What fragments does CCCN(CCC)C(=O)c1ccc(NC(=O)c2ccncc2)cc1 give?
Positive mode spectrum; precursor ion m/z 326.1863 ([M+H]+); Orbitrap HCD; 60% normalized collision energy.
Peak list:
65.038 28 C5H5+
78.033 88 C5H4N+
98.096 57 C6H12N+
105.044 27 C6H5N2+
106.028 408 C6H4NO+
111.044 43
121.028 999
225.066 101 C13H9N2O2+
